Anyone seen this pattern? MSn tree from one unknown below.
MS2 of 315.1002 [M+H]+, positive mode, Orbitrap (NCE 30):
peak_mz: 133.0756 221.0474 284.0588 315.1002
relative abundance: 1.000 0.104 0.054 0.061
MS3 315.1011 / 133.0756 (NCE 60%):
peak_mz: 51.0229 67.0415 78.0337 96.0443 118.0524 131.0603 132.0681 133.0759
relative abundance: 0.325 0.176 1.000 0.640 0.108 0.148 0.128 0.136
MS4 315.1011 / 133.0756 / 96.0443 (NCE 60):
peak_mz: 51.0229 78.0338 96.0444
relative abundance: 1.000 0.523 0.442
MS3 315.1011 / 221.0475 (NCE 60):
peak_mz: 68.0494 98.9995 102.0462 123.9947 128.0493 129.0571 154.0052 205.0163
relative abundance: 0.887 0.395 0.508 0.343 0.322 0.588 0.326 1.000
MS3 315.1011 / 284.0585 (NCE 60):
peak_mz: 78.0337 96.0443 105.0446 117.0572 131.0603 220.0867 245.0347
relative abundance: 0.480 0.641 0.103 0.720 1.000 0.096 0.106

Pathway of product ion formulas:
C16H16ClN4O+, minus C8H7ClN2O gives C8H9N2+
C16H16ClN4O+, minus C5H6N2 gives C11H10ClN2O+
C16H16ClN4O+, minus CH5N gives C15H11ClN3O+
Q: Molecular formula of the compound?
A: C16H15ClN4O
Q: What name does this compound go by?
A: 6-chloro-N-methyl-N-[1-(pyridin-2-yl)azetidin-3-yl]-1,3-benzoxazol-2-amine
Q: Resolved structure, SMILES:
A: CN(c1nc2ccc(Cl)cc2o1)C1CN(c2ccccn2)C1
